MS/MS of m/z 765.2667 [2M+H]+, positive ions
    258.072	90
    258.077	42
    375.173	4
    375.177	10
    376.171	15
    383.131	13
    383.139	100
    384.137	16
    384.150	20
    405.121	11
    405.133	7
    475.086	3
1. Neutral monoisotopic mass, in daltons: 382.1304
2. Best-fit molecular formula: C19H18F4N2O2
3. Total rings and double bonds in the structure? 10
4. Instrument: Bruker timsTOF Pro 2
5. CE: 20 eV
